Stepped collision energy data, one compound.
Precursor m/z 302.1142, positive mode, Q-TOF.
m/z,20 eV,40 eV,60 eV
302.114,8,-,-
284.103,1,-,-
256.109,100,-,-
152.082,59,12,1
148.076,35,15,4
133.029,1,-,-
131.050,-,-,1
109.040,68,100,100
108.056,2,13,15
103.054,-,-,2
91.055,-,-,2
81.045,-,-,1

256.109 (C14H14N3O2+) rules the low-energy spectrum, and 109.040 (C5H5N2O+) rules the high-energy one.
- Which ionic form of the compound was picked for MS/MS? [M+H]+
- Product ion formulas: 256.109 C14H14N3O2+, 152.082 C7H10N3O+, 148.076 C9H10NO+, 109.040 C5H5N2O+, 108.056 C5H6N3+
- Molecular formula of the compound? C15H15N3O4
- Propose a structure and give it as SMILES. Cn1ccc(C(=O)N2CCOc3ccccc3C2C(=O)O)n1
